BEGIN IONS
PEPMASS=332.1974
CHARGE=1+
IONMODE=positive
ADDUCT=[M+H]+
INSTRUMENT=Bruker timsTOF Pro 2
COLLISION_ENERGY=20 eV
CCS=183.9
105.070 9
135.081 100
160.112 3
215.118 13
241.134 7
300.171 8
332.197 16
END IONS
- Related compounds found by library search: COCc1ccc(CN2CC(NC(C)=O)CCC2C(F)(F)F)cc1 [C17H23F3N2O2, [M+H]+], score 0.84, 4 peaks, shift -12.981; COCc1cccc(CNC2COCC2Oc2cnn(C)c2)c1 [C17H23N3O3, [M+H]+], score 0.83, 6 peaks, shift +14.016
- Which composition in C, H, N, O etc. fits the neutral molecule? C18H25N3O3
- Peak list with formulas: 300.171 C17H22N3O2+, 241.134 C15H17N2O+, 135.081 C9H11O+, 105.070 C8H9+
- Structure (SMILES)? CCn1cc(OC2COCC2NCc2ccc(COC)cc2)cn1
